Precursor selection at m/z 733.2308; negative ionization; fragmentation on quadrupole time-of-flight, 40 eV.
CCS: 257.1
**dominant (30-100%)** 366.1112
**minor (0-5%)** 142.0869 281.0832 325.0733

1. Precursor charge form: [2M-H]-
2. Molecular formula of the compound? C18H22ClNO5
3. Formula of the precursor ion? C36H43Cl2N2O10-
4. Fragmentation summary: 366.1112 C18H21ClNO5-
5. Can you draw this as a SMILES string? O=C(Cc1cc(Cl)c2c(c1)OCCCO2)NC1CCC(C(=O)O)CC1
6. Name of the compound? 4-[2-(9-chloro-3,4-dihydro-2H-1,5-benzodioxepin-7-yl)acetamido]cyclohexane-1-carboxylic acid
